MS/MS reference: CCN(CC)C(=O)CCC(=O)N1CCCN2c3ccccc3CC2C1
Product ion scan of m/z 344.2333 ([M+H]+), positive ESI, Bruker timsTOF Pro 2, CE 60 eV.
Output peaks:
30-100%: 144.081 [C10H10N+] 128.108 [C7H14NO+] 100.076 [C5H10NO+] | 5-30%: 130.066 [C9H8N+] 156.103 [C8H14NO2+] 128.070 [C6H10NO2+] 72.045 [C3H6NO+] 156.081 [C11H10N+] 170.097 [C12H12N+] 143.073 [C10H9N+] 155.074 [C11H9N+] 100.040 [C4H6NO2+]
CCS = 176.4
